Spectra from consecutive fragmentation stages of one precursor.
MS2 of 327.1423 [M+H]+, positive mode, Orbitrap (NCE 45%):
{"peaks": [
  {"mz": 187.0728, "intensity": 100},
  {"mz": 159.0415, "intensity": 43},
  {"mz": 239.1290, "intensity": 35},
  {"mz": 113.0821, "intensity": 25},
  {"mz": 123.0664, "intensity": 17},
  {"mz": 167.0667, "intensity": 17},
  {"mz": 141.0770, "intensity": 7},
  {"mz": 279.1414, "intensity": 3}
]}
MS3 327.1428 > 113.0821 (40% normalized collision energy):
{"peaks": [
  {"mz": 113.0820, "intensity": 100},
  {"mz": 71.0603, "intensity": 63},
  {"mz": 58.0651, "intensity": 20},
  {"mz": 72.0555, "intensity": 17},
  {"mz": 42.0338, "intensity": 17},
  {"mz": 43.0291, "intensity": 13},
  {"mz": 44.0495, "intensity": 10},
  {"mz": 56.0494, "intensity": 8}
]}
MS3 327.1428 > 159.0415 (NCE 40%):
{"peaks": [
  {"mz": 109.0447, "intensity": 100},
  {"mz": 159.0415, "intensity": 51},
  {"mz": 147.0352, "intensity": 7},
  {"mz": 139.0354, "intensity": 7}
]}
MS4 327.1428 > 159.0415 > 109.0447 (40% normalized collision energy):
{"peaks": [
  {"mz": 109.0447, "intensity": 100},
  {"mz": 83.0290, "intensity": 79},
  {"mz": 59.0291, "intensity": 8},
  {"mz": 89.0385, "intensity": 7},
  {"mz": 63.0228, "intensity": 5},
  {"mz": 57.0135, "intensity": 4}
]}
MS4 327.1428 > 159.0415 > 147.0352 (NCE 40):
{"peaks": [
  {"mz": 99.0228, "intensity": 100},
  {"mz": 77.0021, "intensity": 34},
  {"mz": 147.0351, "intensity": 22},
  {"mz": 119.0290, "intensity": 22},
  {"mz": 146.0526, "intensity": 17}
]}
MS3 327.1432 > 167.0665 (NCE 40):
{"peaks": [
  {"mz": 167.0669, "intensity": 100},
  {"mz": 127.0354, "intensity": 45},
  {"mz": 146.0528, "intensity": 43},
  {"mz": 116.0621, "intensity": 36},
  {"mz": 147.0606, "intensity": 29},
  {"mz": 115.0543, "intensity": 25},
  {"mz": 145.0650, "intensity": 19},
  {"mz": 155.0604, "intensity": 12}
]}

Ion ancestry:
C15H18F3N4O+ -(C11H9F3O)-> C4H9N4+
C15H18F3N4O+ -(C5H9FN4O)-> C10H9F2+
{"formula": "C15H17F3N4O", "smiles": "CC(C)(C(=O)Nc1nc(C)n(C)n1)c1cccc(C(F)(F)F)c1"}
